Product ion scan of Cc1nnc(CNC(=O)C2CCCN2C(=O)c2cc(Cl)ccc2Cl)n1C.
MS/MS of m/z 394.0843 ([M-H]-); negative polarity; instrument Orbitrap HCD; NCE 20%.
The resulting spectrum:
(144.9611,0.53)(C6H3Cl2-)  (206.0368,0.04)  (220.0833,0.56)(C9H10N5O2-)  (248.1146,1.00)(C11H14N5O2-)  (394.0844,0.10)(C17H18Cl2N5O2-)
